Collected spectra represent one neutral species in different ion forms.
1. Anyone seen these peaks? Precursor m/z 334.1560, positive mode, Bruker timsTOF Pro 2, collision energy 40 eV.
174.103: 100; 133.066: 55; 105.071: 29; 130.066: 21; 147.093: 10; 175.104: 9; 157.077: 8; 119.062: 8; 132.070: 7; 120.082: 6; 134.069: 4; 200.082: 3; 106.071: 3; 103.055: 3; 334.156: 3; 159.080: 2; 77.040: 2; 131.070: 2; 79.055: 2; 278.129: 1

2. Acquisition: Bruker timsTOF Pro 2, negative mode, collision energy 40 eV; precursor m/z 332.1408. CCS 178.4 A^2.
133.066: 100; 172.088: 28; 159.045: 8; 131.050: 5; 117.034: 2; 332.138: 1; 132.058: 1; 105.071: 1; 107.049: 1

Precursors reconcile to 333.1487 from 334.1560 as [M+H]+, 333.1481 from 332.1408 as [M-H]-.
Question: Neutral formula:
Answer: C20H19N3O2
Question: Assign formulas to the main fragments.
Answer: from the [M+H]+ precursor, 174.103 C10H12N3+, 157.077 C10H9N2+, 133.066 C9H9O+, 130.066 C9H8N+, 105.071 C8H9+
Question: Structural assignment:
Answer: Cc1cnn(-c2ccccc2)c1NC(=O)C1CCOc2ccccc21
